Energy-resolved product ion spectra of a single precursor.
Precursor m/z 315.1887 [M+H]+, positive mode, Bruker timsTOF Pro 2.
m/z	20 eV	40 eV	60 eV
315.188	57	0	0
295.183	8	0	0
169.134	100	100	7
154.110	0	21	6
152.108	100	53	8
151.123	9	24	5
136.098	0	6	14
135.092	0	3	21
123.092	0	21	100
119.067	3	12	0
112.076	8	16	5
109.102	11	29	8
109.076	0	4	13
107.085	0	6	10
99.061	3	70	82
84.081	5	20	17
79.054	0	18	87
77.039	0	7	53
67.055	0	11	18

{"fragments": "169.134 C9H17N2O+; 154.110 C8H14N2O+; 151.123 C9H15N2+; 136.098 C8H12N2+; 135.092 C8H11N2+; 119.067 C6H9F2+; 109.102 C8H13+; 109.076 C6H9N2+", "formula": "C16H24F2N2O2", "smiles": "CC(C)(C)C1OCCC1c1noc(C2CCCC(F)(F)C2)n1"}
